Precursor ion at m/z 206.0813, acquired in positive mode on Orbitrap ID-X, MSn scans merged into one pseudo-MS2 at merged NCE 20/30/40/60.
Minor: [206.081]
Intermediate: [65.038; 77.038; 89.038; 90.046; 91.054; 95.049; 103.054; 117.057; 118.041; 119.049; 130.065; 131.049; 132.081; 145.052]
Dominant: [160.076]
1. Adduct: [M+H]+
2. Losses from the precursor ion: CH2O2 (formic acid (or H2O + CO)) to 160.076
3. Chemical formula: C11H11NO3
4. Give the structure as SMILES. O=C(O)CN1CCc2ccccc2C1=O
